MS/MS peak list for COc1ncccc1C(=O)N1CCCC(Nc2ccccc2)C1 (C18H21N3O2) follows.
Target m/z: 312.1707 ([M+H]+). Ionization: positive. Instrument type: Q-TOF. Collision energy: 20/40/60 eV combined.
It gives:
m/z|intensità
78.0340|18
80.0497|6
106.0291|4
108.0448|4
136.0400|100
219.1135|29
312.1709|9
